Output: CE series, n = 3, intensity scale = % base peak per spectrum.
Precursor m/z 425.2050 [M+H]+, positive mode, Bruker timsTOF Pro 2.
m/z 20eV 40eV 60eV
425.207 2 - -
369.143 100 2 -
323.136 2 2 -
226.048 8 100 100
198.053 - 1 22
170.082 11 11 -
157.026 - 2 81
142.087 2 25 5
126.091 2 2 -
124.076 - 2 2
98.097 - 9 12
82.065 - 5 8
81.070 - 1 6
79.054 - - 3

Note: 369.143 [C18H20F3N2O3+] is the top peak at low CE, replaced by 226.048 [C11H7F3NO+] once the energy is high.
Empirical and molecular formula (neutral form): C22H27F3N2O3
Proposed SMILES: Cn1c(C(=O)N2CCC(C)(C(=O)OC(C)(C)C)CC2)cc2cc(C(F)(F)F)ccc21
Identity: tert-butyl 4-methyl-1-[1-methyl-5-(trifluoromethyl)-1H-indole-2-carbonyl]piperidine-4-carboxylate
